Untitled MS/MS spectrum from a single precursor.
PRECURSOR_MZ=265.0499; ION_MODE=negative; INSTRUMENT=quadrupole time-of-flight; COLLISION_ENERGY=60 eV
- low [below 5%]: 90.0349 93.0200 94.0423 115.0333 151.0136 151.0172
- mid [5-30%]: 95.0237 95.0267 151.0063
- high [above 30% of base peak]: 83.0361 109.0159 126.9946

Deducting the [M-H]- adduct from the precursor gives 265.0499 + 1.0073 = 266.0572 Da.
Elemental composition C11H11ClN4O2 (+0.5 ppm, RDBE 8), picked from 37 formulas within 10 ppm.
Subformula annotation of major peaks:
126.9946 C6H4ClO-, loss of C5H6N4O
109.0159 C3HN4O-, loss of C8H9ClO
83.0361 C2H3N4-, loss of C9H7ClO2
The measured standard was 2-(2-chlorophenoxy)-N-(4H-1,2,4-triazol-3-yl)propanamide (C11H11ClN4O2), SMILES N(C(=O)C(C)Oc1ccccc1Cl)c1nnc[nH]1.
